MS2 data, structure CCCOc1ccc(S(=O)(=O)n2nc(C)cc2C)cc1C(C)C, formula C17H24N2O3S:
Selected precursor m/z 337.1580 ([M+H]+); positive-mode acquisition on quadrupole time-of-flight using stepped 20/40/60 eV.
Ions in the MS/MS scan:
241.090 : 100
135.081 : 39
91.055 : 23
107.050 : 23
177.128 : 18
205.134 : 16
151.076 : 16
107.086 : 12
79.055 : 12
77.039 : 9
105.071 : 8
337.158 : 7
